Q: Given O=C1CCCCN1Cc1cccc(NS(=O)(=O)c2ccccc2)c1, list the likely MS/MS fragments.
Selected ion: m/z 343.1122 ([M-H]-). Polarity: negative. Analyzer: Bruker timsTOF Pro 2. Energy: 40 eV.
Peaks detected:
93.035 4
98.062 12
141.001 6
180.083 5
181.090 6
182.098 8
202.112 32
203.119 53
233.107 5
245.052 13
261.140 8
279.151 34
343.113 100
CCS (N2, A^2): 181.4
